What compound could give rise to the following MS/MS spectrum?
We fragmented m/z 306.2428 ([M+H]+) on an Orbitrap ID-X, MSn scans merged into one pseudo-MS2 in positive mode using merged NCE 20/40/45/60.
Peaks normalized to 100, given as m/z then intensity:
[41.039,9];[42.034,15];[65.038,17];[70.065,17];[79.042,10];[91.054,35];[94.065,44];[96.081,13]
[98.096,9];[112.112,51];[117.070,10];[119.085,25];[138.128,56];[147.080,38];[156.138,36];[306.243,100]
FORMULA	C19H31NO2
GROUPS	alcohol; tertiary amine; benzene ring; piperidine
SMILES	CC(C)c1ccc(C)cc1OCC(O)CN1CCC(C)CC1
